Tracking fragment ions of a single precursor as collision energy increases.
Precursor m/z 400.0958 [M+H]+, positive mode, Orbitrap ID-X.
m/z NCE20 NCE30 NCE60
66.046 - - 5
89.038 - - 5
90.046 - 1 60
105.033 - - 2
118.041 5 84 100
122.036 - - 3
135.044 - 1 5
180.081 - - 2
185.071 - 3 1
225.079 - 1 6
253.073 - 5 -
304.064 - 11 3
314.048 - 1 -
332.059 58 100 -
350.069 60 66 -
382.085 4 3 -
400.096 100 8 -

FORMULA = C19H17N3O5S
SMILES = CS(=O)(=O)c1cc(NC(=O)c2ccc(Cn3cccn3)cc2)cc(C(=O)O)c1
